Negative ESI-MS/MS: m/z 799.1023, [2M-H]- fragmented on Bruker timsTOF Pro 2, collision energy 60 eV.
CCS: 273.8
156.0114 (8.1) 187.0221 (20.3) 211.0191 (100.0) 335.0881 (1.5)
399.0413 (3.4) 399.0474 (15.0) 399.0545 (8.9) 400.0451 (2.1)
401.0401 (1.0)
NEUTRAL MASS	400.0551
FORMULA	C19H16N2O4S2
PRECURSOR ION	C38H31N4O8S4-
SMILES	c1ccc2c(c1)OCc1cc(C(=O)NCc3ccc(S(N)(=O)=O)cc3)sc1-2
NAME	N-[(4-sulfamoylphenyl)methyl]-4H-thieno[3,2-c]chromene-2-carboxamide
